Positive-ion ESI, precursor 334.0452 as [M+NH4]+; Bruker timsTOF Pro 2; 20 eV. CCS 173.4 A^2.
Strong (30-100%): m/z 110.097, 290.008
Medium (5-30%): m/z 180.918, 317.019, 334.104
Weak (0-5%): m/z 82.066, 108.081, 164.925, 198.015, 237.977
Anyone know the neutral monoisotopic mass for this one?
316.0107
Assign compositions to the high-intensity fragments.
317.019 C12H14ClN2O2S2+; 290.008 C11H13ClNO2S2+; 180.918 C4H2ClO2S2+; 110.097 C7H12N+
Which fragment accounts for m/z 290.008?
C11H13ClNO2S2+
Proposed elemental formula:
C12H13ClN2O2S2
What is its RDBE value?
7
Detected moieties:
nitrile, sulfonamide, thiophene, aryl chloride
2D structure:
N#CC1(N(C2CC2)S(=O)(=O)c2ccc(Cl)s2)CCC1
